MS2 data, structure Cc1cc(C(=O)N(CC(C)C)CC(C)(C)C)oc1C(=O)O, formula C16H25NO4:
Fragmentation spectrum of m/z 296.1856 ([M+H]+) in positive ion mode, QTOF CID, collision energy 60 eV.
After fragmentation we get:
# small peaks (<5%)
69.0342 [C4H5O+]	97.0291 [C5H5O2+]	125.0240 [C6H5O3+]	170.0464 [C7H8NO4+]
# mid-size peaks (5-30%)
81.0340 [C5H5O+]
# big peaks (>30%)
109.0289 [C6H5O2+]	152.0349 [C7H6NO3+]	153.0188 [C7H5O4+]
